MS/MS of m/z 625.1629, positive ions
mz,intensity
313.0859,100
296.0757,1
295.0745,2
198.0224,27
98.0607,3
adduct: [2M+H]+
neutral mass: 312.0780
formula: C13H16N2O5S
fragments: 198.0224 C8H8NO3S+; 98.0607 C5H8NO+
name: 1-(3-methyl-4-sulfamoylbenzoyl)pyrrolidine-3-carboxylic acid
smiles: Cc1cc(C(=O)N2CCC(C(=O)O)C2)ccc1S(N)(=O)=O
instrument: Bruker timsTOF Pro 2
collision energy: 40 eV
ccs: 224.4
